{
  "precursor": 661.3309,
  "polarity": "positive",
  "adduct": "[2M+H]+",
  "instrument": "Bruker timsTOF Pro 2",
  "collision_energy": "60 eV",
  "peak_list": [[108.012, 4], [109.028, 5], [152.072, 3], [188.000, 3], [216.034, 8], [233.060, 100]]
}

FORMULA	C15H26N2O4S
FRAGMENTS	216.034 C8H10NO4S+; 109.028 C6H5O2+; 108.012 C2H6NO2S+
SMILES	CCC(CC)(CC)NC(=O)c1cc(S(=O)(=O)N(C)C)oc1C
